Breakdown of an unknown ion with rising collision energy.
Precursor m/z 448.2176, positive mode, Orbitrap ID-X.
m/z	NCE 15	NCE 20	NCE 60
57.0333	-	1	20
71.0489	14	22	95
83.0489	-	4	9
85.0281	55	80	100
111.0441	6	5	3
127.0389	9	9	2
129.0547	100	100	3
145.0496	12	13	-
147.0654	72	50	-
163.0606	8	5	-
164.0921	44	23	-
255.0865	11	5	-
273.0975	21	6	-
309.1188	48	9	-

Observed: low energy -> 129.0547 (C6H9O3+) base peak; high energy -> 85.0281 (C4H5O2+) base peak.
PRECURSOR_TYPE: [M+NH4]+
What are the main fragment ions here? 309.1188 C12H21O9+; 273.0975 C12H17O7+; 255.0865 C12H15O6+; 147.0654 C6H11O4+; 145.0496 C6H9O4+; 129.0547 C6H9O3+; 85.0281 C4H5O2+; 71.0489 C4H7O+
Molecular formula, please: C20H30O10
Biosynthetic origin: Shikimates and Phenylpropanoids / Phenylethanoids (C6-C2)
What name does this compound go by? 2-Phenylethyl D-rutinoside
Structure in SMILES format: CC1OC(OCC2OC(OCCc3ccccc3)C(O)C(O)C2O)C(O)C(O)C1O
